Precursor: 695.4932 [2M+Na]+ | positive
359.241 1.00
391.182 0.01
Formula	C18H32N4O2
Fragments	359.241 C18H32N4NaO2+
Instrument	Bruker timsTOF Pro 2
Collision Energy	20 eV
Ccs	258.7
